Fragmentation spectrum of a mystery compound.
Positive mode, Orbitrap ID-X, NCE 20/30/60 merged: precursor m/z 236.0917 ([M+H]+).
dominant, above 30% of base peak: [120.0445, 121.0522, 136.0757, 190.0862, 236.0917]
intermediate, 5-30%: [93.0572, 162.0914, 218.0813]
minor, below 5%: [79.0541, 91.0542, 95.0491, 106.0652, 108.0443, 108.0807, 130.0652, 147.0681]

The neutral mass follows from [M+H]+ as 236.0917 - 1.0073 = 235.0844 Da.
4 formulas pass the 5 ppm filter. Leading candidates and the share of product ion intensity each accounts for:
C12H13NO4 -0.1 ppm, 100%
C10H15F2NOS +0.8 ppm, 66%
C7H14ClN5O2 +3.5 ppm, 5%
C6H14N5O3P +4.2 ppm, 87%
Formula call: C12H13NO4 | -0.1 ppm | RDBE 7
Going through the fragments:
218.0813 C12H12NO3+, loss of water (H2O)
190.0862 C11H12NO2+, loss of formic acid (or H2O + CO) (CH2O2)
162.0914 C10H12NO+, loss of C2H2O3
136.0757 C8H10NO+, loss of C4H4O3
121.0522 C7H7NO+, loss of C5H7O3
120.0445 C7H6NO+, loss of C5H8O3
108.0443 C6H6NO+, loss of C6H8O3
93.0572 C6H7N+, loss of C6H7O4
91.0542 C7H7+, loss of C5H7NO4
Fragment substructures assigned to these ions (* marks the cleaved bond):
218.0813 *C(=O)C1CC(=O)N(c2ccccc2OC)C1
190.0862 *C1CC(=O)N(c2ccccc2OC)C1
136.0757 *CN(*)c1ccccc1OC
121.0522 *N(*)c1ccccc1OC
All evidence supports C12H13NO4 with the connectivity COc1ccccc1N1CC(C(=O)O)CC1=O.
